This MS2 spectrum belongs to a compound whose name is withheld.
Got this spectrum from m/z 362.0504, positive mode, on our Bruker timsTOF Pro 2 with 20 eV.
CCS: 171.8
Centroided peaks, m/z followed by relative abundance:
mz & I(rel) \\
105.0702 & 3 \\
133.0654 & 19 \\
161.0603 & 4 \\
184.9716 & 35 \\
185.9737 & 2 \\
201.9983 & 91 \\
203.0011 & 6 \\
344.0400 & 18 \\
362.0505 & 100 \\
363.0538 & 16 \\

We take [M+H]+, so the intact neutral weighs 362.0504 - 1.0073 = 361.0431 Da.
The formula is C16H16BrN3O2 (+1.5 ppm, RDBE 10).
The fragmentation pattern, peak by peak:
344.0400 C16H15BrN3O+, loss of water (H2O)
201.9983 C6H9BrN3+, loss of C10H8O2
184.9716 C6H6BrN2+, loss of C10H11NO2
161.0603 C10H9O2+, loss of C6H8BrN3
133.0654 C9H9O+, loss of C7H8BrN3O
Structural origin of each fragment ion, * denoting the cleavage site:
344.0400 *CC(Cc1ccccc1*)C(=O)NC(C)c1ncc(Br)cn1
201.9983 *NC(C)c1ncc(Br)cn1
184.9716 *C(C)c1ncc(Br)cn1
161.0603 *C(=O)C1COc2ccccc2C1
The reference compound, CC(NC(=O)C1COc2ccccc2C1)c1ncc(Br)cn1, has the formula C16H16BrN3O2.
